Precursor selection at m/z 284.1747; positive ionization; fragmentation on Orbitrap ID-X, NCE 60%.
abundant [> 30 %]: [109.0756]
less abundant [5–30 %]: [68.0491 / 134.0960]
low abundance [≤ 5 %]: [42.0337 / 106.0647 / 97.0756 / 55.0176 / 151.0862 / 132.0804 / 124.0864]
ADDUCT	[M+H]+
NEUTRAL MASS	283.1685
PRECURSOR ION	C17H22N3O+
FRAGMENTS	134.0960 C9H12N+; 109.0756 C6H9N2+; 68.0491 C4H6N+; 42.0337 C2H4N+
FORMULA	C17H21N3O
RDBE	9
GROUPS	amide; benzene ring; pyrazole
SMILES	c1ccc2c(c1)N(C(=O)CCc1c(C)n[nH]c1C)CC2C
